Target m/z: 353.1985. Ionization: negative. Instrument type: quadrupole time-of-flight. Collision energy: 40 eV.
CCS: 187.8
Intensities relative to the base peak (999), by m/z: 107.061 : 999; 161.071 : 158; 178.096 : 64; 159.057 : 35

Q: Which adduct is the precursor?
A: [M-H]-
Q: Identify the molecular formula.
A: C20H26N4O2
Q: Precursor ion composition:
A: C20H25N4O2-
Q: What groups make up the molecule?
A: amide; tertiary amine; benzene ring; pyridine
Q: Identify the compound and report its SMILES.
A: CCN(C)C(C(=O)NCCC(=O)Nc1cccc(C)n1)c1ccccc1
